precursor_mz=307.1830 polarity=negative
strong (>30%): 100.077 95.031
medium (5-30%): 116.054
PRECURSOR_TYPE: [M-H]-. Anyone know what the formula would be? C17H25FN2O2. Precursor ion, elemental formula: C17H24FN2O2-. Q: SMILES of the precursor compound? O=C(CCCC(=O)NCCC)NC(C)(C)c1ccc(F)cc1. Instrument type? Bruker timsTOF Pro 2. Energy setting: 60 eV. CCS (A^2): 175.4.
